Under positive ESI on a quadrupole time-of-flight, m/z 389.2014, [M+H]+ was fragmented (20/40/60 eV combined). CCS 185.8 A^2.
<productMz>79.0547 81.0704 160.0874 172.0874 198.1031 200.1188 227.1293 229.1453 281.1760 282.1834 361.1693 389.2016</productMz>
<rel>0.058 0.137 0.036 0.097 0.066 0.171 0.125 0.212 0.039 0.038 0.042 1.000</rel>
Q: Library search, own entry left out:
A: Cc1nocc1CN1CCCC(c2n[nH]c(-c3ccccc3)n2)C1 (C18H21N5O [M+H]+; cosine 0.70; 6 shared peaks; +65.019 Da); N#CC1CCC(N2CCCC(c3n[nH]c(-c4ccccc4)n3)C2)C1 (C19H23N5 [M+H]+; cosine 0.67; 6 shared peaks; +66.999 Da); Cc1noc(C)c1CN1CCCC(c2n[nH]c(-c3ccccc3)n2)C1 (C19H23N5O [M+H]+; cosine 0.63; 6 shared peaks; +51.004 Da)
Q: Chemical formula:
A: C20H28N4O2S
Q: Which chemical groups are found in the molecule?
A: sulfone; tertiary amine; benzene ring; piperidine
Q: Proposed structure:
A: C1CC(CN2CCCC(c3n[nH]c(-c4ccccc4)n3)C2)(CS(C)(=O)=O)C1
Q: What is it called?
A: 1-{[1-(methanesulfonylmethyl)cyclobutyl]methyl}-3-(5-phenyl-1H-1,2,4-triazol-3-yl)piperidine
